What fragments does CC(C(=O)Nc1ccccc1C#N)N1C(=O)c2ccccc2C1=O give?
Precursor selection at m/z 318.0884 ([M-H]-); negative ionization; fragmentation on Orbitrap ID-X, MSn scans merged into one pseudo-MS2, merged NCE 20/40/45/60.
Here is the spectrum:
146.025 100
117.046 34
41.998 29
318.088 21
159.032 6
